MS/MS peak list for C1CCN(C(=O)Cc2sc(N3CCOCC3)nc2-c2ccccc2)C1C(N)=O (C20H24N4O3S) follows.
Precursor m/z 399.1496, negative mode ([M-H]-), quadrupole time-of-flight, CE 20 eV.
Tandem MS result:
intense [> 30 %] | 259.092 [C14H15N2OS-] 399.150 [C20H23N4O3S-]
moderate [5–30 %] | 285.070 [C15H13N2O2S-] 145.043 173.028 139.051 [C6H7N2O2-]
faint [≤ 5 %] | 285.082 [C14H13N4OS-] 113.071 [C5H9N2O-]
CCS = 206.2
